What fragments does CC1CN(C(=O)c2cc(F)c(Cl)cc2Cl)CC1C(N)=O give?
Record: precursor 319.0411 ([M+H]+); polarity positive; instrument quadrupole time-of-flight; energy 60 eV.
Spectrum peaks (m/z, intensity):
162.9521:100[C6H2Cl2F+] 190.9518:76 142.9459:14 127.9835:14[C6H2ClF+] 126.9752:5[C6HClF+] 107.9773:3 191.9506:2
Ion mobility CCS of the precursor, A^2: 165.8
